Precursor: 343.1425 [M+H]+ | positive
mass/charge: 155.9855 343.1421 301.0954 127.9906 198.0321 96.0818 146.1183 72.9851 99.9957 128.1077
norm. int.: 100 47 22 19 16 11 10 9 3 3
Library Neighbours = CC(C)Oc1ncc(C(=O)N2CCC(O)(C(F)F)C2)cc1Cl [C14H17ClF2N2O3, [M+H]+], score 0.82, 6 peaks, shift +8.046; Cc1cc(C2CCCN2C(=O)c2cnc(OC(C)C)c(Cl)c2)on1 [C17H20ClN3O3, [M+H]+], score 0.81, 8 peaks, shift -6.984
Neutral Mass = 342.1346
Formula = C16H23ClN2O4
Neutral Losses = C3H6 (propene) to 301.0954
Name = {1-[5-chloro-6-(propan-2-yloxy)pyridine-3-carbonyl]-3-(methoxymethyl)pyrrolidin-3-yl}methanol
Smiles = COCC1(CO)CCN(C(=O)c2cnc(OC(C)C)c(Cl)c2)C1
Instrument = Bruker timsTOF Pro 2
Collision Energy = stepped 20/40/60 eV
Ccs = 185.9
